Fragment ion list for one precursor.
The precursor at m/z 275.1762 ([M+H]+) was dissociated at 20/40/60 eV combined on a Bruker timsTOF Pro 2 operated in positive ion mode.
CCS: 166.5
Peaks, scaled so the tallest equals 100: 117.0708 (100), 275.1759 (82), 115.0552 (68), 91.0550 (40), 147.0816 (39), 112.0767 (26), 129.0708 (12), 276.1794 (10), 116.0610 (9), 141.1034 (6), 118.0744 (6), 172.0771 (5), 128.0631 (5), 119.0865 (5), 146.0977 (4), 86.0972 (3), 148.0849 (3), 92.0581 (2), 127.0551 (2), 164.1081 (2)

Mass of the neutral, [M+H]+ basis: 275.1762 - 1.0073 = 274.1689 Da
10 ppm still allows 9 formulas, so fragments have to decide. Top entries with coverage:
C9H22N8S +0.4 ppm, 14%
C13H23FN2O3 -1.3 ppm, 12%
C16H22N2O2 +2.9 ppm, 93%
C9H19FN8O +8.5 ppm, 43%
Highest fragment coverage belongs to C16H22N2O2, which deviates by +2.9 ppm and has RDBE 7.
Fragment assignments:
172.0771 C11H10NO+, loss of C5H13NO
147.0816 C10H11O+, loss of C6H12N2O
141.1034 C7H13N2O+, loss of C9H10O
129.0708 C10H9+, loss of C6H14N2O2
128.0631 C10H8+, loss of C6H15N2O2
117.0708 C9H9+, loss of C7H14N2O2
115.0552 C9H7+, loss of C7H16N2O2
112.0767 C6H10NO+, loss of C10H13NO
91.0550 C7H7+, loss of C9H16N2O2; benzyl/tropylium
The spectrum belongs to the C16H22N2O2 compound CC1CN(C(=O)NCc2cccc3c2CCOC3)C1C.
